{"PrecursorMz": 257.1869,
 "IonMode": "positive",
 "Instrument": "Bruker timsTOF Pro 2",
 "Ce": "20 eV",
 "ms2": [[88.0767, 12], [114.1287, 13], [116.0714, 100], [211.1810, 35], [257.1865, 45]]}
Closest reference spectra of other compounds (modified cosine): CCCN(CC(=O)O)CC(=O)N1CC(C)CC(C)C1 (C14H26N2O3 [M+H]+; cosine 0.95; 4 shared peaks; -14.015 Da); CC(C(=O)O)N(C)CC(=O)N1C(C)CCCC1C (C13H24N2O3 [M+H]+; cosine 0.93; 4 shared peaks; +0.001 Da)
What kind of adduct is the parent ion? [M+H]+
What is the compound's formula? C13H24N2O3
Main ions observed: 211.1810 C12H23N2O+, 116.0714 C5H10NO2+, 114.1287 C7H16N+, 88.0767 C4H10NO+
Unsaturation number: 3
Anyone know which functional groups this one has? carboxylic acid; amide; tertiary amine; piperidine
Any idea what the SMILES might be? CCC1CCCCN1C(=O)CN(C)C(C)C(=O)O
